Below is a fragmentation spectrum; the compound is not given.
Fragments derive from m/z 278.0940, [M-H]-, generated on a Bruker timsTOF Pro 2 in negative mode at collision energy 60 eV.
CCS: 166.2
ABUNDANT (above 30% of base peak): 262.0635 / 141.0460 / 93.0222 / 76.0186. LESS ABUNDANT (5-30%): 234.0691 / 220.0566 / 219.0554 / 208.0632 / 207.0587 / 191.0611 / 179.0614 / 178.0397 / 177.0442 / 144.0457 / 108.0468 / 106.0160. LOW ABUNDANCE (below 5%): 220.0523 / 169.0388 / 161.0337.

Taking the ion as [M-H]-, the neutral mass is 278.0940 + 1.0073 = 279.1013 Da.
24 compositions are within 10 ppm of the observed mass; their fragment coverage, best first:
C7H15FN7O2P +1.4 ppm, 98%
C16H13N3O2 +1.8 ppm, 98%
C9H10FN9O +7.3 ppm, 97%
C8H17N5O4S +4.1 ppm, 96%
C11H14ClN7 +4.9 ppm, 91%
Coverage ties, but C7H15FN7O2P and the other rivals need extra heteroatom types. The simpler C16H13N3O2 is right (+1.8 ppm; RDBE 12).
Can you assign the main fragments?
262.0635 C15H8N3O2-, loss of CH4
234.0691 C14H8N3O-, loss of C2H4O
141.0460 C9H5N2-, loss of C7H7NO2
108.0468 C6H6NO-, loss of C10H6N2O
106.0160 C5H2N2O-, loss of C11H10NO
93.0222 C5H3NO-, loss of C11H9N2O
76.0186 C5H2N-, loss of C11H10N2O2
Rough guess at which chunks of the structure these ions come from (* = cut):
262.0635 *Oc1ccc(C(=O)Nc2cncc3ccccc23)cn1
141.0460 *Nc1cncc2ccccc12
108.0468 *c1ccc(OC)nc1
93.0222 *Oc1ccc(*)cn1
The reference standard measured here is N-(isoquinolin-4-yl)-6-methoxypyridine-3-carboxamide, C16H13N3O2, COc1ccc(C(=O)Nc2cncc3ccccc23)cn1.
